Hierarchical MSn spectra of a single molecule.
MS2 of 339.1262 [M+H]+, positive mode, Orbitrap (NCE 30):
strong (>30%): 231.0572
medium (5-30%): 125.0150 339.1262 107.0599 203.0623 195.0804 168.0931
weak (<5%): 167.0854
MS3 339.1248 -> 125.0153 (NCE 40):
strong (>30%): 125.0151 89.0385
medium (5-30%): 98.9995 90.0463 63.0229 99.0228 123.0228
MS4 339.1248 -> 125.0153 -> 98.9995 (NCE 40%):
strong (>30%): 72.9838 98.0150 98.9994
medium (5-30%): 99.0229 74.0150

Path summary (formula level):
C20H20ClN2O+ -(C13H14N2O)-> C7H6Cl+ -(C2H2)-> C5H4Cl+
Predicted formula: C20H19ClN2O. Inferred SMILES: Clc1ccc(COc2cccc(CNCc3ccccn3)c2)cc1.
